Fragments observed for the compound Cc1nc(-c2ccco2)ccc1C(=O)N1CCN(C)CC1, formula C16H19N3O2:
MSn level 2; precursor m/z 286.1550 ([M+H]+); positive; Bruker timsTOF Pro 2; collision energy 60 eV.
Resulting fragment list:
Product m/z: 77.0392,91.0547,102.0470,103.0547,117.0579,128.0509,130.0660,131.0499,157.0533,158.0611
Rel. Int.: 0.56,0.14,0.11,1.00,0.16,0.13,0.92,0.47,0.11,0.89
CCS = 169.5
